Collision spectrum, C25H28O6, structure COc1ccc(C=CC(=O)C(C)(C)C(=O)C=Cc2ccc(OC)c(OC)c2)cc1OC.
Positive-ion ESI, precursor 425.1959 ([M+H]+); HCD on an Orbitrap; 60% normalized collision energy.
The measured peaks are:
m/z 191.0700 Th, 100 (C11H11O3+) | 163.0752 Th, 78 (C10H11O2+) | 148.0517 Th, 25 (C9H8O2+) | 160.0517 Th, 11 (C10H8O2+) | 132.0567 Th, 10 (C9H8O+) | 175.0753 Th, 10 (C11H11O2+) | 176.0468 Th, 8 (C10H8O3+) | 105.0697 Th, 6 (C8H9+) | 133.0647 Th, 5 (C9H9O+) | 119.0489 Th, 4 (C8H7O+) | 103.0540 Th, 4 (C8H7+) | 120.0568 Th, 4 (C8H8O+).
